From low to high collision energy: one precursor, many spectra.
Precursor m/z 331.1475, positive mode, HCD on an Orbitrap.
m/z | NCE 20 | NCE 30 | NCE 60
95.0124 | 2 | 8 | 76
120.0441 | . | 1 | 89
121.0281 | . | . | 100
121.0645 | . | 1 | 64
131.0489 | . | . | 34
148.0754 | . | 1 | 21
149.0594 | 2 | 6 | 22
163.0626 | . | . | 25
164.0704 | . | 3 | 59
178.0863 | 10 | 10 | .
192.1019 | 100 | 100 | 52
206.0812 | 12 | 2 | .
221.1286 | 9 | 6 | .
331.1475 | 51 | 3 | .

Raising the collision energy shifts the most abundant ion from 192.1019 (C11H14NO2+) to 121.0281 (C7H5O2+).
What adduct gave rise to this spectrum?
[M+H]+
Write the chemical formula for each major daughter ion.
192.1019 C11H14NO2+; 164.0704 C9H10NO2+; 163.0626 C9H9NO2+; 149.0594 C9H9O2+; 148.0754 C9H10NO+; 131.0489 C9H7O+; 121.0645 C8H9O+; 121.0281 C7H5O2+
Top-ranked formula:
C18H22N2O2S
SMILES:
CCOc1ccccc1C(=O)NCCN1CCc2sccc2C1
